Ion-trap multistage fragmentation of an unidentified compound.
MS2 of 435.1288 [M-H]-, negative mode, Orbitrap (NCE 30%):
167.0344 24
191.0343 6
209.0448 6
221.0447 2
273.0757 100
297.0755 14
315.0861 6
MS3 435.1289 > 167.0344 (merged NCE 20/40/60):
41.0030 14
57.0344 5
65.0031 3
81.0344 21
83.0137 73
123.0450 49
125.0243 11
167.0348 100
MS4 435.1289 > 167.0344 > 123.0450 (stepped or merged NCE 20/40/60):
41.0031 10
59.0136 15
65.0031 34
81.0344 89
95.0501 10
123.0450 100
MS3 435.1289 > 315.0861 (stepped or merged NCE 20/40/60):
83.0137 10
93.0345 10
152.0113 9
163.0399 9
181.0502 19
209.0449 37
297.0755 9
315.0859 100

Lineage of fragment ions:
C21H23O10- -(C13H16O6)-> C8H7O4- -(CO2)-> C7H7O2-
C21H23O10- -(C4H8O4)-> C17H15O6-
Predicted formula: C21H24O10. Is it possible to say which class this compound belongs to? Phenylpropanoids and polyketides > Flavonoids > Flavonoid glycosides. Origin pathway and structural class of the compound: Shikimates and Phenylpropanoids / Flavonoids / Chalcones. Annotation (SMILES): O=C(CCc1ccc(O)cc1)c1c(O)cc(OC2OC(CO)C(O)C(O)C2O)cc1O. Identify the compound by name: Trilobatin. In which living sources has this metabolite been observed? Lithocarpus polystachyus, Lithocarpus litseifolius, among others.
